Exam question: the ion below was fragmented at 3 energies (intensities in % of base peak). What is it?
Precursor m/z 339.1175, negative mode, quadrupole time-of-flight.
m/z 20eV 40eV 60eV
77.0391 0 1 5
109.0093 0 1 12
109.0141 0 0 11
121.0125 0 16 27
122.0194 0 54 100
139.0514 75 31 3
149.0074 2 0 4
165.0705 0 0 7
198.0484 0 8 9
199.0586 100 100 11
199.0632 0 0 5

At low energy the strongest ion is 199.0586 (C13H11S-), but at high energy 122.0194 (C7H6S-) outgrows it.
Adduct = [M-H]-
Fragments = 199.0586 C13H11S-; 139.0514 C6H7N2O2-; 122.0194 C7H6S-; 121.0125 C7H5S-; 109.0141 C6H5S-
Formula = C19H20N2O2S
Smiles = O=C(CNC(=O)C(Sc1ccccc1)c1ccccc1)NC1CC1
